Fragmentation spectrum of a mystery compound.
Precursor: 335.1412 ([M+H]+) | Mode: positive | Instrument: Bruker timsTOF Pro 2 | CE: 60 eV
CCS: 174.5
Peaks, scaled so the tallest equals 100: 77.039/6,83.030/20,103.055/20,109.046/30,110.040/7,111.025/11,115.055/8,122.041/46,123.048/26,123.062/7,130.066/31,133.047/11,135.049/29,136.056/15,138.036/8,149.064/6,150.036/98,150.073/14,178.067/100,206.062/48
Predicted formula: C17H19FN2O4. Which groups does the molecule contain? carboxylic acid; amide; lactam; benzene ring; piperidine; aryl fluoride. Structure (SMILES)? O=C(O)C1CCCCN1C(=O)c1cc(N2CCCC2=O)ccc1F.
